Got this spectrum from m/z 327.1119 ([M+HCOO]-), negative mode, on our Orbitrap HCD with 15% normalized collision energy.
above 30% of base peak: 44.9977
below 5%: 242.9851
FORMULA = C14H19ClN2O2
GROUPS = alcohol, urea, benzene ring, pyrrolidine, aryl chloride
SMILES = CCC1(O)CCN(C(=O)NCc2cccc(Cl)c2)C1
